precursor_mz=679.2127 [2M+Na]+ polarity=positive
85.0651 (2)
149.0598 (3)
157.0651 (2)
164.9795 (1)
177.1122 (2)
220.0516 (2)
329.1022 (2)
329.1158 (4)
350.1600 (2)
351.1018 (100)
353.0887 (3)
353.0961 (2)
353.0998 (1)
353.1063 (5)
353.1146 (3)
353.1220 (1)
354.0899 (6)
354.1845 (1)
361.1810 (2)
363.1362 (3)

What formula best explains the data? C15H16N6OS
Degrees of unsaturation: 11
Structure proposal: N#Cc1ccsc1NC(=O)CN1CCn2c(nnc2C2CC2)C1
Which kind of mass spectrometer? Bruker timsTOF Pro 2
Collision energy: 20/40/60 eV combined
Collision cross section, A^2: 251.1
